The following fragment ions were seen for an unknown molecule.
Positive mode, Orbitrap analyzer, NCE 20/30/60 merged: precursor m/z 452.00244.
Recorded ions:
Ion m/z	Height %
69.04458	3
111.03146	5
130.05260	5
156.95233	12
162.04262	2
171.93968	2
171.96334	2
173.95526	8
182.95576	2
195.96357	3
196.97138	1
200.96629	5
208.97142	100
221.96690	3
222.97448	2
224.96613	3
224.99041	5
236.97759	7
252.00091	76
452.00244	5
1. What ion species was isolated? [M+H]+
2. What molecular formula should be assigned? C16H14BrN5O4S
3. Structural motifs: nitro; sulfonamide; benzene ring; pyridine; imidazole; aryl bromide
4. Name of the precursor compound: PIK-75
5. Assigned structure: Cc1ccc([N+](=O)[O-])cc1S(=O)(=O)N(C)N=Cc1cnc2ccc(Br)cn12
